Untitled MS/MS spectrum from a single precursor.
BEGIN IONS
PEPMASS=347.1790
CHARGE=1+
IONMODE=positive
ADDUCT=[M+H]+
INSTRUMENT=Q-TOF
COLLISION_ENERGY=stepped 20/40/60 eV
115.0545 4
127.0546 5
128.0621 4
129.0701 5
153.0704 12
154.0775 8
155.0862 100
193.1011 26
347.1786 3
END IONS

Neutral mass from [M+H]+: 347.1790 - 1.0073 = 346.1717 Da.
Of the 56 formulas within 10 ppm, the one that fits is C19H26N2O2S (+0.6 ppm, RDBE 8).
Product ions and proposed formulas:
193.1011 C15H13+, loss of C4H14N2O2S
155.0862 C12H11+, loss of C7H16N2O2S
154.0775 C12H10+, loss of C7H17N2O2S
153.0704 C12H9+, loss of C7H18N2O2S
129.0701 C10H9+, loss of C9H18N2O2S
Spectrum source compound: CC(c1ccc2ccccc2c1)N1CCCC(CNS(C)(=O)=O)C1, C19H26N2O2S.
Stereochemical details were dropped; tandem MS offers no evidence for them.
